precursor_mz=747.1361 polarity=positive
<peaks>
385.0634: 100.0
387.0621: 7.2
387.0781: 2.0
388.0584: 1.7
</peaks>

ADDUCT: [2M+Na]+
FORMULA: C17H15FN2O4S
INSTRUMENT: Bruker timsTOF Pro 2
COLLISION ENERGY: 20 eV
CCS: 246.7
